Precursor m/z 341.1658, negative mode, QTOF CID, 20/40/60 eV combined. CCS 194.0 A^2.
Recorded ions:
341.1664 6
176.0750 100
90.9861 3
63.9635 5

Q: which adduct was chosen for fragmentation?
[M-H]-
So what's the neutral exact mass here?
342.1726
From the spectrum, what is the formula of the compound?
C15H26N4O3S
Which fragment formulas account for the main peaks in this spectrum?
176.0750 C7H14NO2S-, 63.9635 O2S-
Compound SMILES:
CCn1nc(C)c(NC(=O)N2CCC(C)(C)S(=O)(=O)CC2)c1C
Common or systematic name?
N-(1-ethyl-3,5-dimethyl-1H-pyrazol-4-yl)-7,7-dimethyl-1,1-dioxo-1lambda6,4-thiazepane-4-carboxamide
